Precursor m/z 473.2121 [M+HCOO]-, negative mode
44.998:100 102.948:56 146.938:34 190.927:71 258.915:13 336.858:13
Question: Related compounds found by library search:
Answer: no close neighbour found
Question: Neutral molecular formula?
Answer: C22H26F2N6O
Question: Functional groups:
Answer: amide; benzene ring; pyrrolidine; imidazole; pyrazole
Question: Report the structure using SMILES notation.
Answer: CC(C)n1c(N2CC3CN(C(=O)c4cn(C)nc4C(F)F)CC3C2)nc2ccccc21
Question: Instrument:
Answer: Orbitrap ID-X
Question: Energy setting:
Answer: stepped or merged NCE 15/20/60
